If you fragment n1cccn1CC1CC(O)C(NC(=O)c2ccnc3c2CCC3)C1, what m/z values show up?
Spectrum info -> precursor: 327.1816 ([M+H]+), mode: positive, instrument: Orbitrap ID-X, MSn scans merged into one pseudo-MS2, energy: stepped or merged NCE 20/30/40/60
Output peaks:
BEGIN PEAKS
(63.0229 6)
(65.0386 41)
(69.0445 12)
(77.0386 7)
(79.0541 20)
(89.0385 41)
(90.0463 28)
(91.0542 100)
(95.0491 9)
(117.0572 86)
(118.0650 22)
(120.0807 21)
(131.0729 5)
(136.0754 10)
(146.0599 20)
(146.0963 10)
(147.0915 7)
(163.0865 50)
(309.1711 11)
(327.1810 12)
END PEAKS
